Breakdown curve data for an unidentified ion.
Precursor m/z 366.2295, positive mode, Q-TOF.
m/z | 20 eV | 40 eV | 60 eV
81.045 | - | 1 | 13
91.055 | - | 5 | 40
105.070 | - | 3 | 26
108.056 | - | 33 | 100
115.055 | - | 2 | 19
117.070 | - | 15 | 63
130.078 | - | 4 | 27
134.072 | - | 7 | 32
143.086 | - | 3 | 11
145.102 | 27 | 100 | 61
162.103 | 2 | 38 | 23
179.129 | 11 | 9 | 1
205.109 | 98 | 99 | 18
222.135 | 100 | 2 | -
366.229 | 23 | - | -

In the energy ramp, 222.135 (C10H16N5O+) starts as the base peak and 108.056 (C5H6N3+) ends as it.
Precursor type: [M+H]+. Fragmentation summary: 222.135 C10H16N5O+; 205.109 C10H13N4O+; 179.129 C9H15N4+; 162.103 C9H12N3+; 145.102 C11H13+; 143.086 C11H11+; 134.072 C7H8N3+; 130.078 C10H10+. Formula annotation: C21H27N5O. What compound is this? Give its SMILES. C1(NC(=O)NC2CCN(c3cccnn3)CC2)CCC(C)c2ccccc21. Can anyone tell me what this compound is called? 3-(4-methyl-1,2,3,4-tetrahydronaphthalen-1-yl)-1-[1-(pyridazin-3-yl)piperidin-4-yl]urea.
